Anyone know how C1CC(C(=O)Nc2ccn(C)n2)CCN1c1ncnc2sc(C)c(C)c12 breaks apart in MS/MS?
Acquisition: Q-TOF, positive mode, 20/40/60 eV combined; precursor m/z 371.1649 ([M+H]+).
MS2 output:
Tall (over 30%) | 371.1656 [C18H23N6OS+]; 274.1019 [C14H16N3OS+]; 192.0599 [C9H10N3S+]
Medium (5 to 30%) | 256.0916 [C14H14N3S+]; 246.1070 [C13H16N3S+]; 218.0758 [C11H12N3S+]; 163.0331 [C8H7N2S+]
Short (up to 5%) | 244.0912 [C13H14N3S+]; 180.0597 [C8H10N3S+]; 174.1034 [C10H12N3+]; 98.0715 [C4H8N3+]
